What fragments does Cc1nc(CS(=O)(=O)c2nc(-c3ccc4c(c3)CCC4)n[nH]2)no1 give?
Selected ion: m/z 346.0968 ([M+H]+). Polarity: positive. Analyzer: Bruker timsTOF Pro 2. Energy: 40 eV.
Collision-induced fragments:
(115.0544,3) C9H7+; (117.0706,8) C9H9+;
(144.0812,100); (145.0652,26);
(158.0717,2) C9H8N3+; (184.0873,3) C11H10N3+;
(186.1033,44) C11H12N3+; (204.0484,3);
(213.1139,7)
Collision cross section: 182.1
